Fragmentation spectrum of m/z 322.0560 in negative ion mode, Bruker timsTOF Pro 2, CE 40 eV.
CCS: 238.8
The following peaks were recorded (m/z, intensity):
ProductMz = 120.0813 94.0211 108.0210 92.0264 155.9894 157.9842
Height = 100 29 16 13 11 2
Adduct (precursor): [M-H]-. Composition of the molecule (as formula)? C15H14FNO4S. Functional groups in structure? carboxylic acid, aniline nitrogen, sulfonamide, benzene ring, aryl fluoride. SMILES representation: Cc1ccc(N(C)S(=O)(=O)c2ccc(F)c(C(=O)O)c2)cc1.
